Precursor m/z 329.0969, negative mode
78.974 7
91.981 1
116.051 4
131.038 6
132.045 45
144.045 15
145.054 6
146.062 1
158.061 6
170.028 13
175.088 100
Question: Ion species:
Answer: [M-H]-
Question: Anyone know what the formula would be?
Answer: C17H18N2O3S
Question: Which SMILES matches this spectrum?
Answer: O=C1Cc2ccccc2N1CCNS(=O)(=O)Cc1ccccc1
Question: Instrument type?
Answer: Bruker timsTOF Pro 2
Question: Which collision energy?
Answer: 40 eV
Question: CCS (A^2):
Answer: 168.0
